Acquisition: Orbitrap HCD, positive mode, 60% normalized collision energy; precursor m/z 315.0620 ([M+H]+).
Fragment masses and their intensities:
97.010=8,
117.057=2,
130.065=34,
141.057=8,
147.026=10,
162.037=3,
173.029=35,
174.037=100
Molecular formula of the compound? C16H14N2OS2. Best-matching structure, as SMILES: O=C(Cc1cccs1)NCc1cccnc1-c1ccsc1.
